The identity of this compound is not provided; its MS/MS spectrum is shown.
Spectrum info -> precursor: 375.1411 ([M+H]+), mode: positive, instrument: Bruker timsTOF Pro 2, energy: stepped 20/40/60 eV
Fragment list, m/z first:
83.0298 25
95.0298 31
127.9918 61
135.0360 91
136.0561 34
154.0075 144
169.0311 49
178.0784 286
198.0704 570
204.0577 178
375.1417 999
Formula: C17H19FN6OS
Smiles: CCC(CC)c1nnc(NC(=O)c2nc(C)n(-c3ccc(F)cc3)n2)s1
